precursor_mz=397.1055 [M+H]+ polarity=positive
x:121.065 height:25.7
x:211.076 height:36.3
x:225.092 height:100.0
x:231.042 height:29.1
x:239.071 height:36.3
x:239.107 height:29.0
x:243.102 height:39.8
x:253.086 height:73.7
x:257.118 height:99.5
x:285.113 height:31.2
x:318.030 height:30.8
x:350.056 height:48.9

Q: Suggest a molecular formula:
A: C18H21O8P
Q: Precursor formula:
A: C18H22O8P+
Q: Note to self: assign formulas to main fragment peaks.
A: 350.056 C16H15O7P+; 318.030 C15H11O6P+; 285.113 C17H17O4+; 257.118 C16H17O3+; 253.086 C16H13O3+; 239.107 C16H15O2+; 231.042 C9H12O5P+; 121.065 C8H9O+
Q: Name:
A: Fosbretabulin
Q: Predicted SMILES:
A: COc1ccc(C=Cc2cc(OC)c(OC)c(OC)c2)cc1OP(=O)(O)O
Q: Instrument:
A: Orbitrap ID-X
Q: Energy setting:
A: NCE 30
